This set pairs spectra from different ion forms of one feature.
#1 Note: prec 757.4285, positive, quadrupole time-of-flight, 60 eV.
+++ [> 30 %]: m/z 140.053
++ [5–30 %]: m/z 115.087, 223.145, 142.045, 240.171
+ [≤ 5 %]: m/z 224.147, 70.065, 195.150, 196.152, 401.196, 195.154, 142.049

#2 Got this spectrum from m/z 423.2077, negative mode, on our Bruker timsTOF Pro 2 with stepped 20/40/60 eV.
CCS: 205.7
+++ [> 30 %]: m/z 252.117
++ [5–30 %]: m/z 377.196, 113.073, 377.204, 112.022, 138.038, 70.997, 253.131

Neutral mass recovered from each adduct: 378.2106 from 757.4285 as [2M+H]+, 378.2095 from 423.2077 as [M+HCOO]-.
Elemental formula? C19H30N4O2S. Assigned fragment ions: from the [M+HCOO]- precursor, 377.204 C19H29N4O2S-, 252.117 C12H18N3OS-, 138.038 C7H8NS-, 113.073 C5H9N2O-, 112.022 C5H6NS-. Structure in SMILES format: Cc1nc(C)c(C(C)NC(=O)C2CCCN2C(=O)NC2CCCCC2)s1.
